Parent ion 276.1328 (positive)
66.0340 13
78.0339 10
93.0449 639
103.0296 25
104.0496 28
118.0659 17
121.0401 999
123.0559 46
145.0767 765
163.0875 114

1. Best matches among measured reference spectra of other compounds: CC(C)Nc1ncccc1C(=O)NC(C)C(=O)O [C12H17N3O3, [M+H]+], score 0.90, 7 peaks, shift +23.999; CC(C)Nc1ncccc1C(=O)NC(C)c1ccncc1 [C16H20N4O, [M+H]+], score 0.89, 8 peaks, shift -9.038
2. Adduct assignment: [M+H]+
3. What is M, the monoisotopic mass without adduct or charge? 275.1245
4. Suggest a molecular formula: C12H16F3N3O
5. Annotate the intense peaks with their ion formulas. 163.0875 C9H11N2O+; 123.0559 C6H7N2O+; 121.0401 C6H5N2O+; 93.0449 C5H5N2+
6. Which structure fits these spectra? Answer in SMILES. CC(C)Nc1ncccc1C(=O)N(C)CC(F)(F)F
7. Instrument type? Bruker timsTOF Pro 2
8. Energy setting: 40 eV
9. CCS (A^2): 156.9
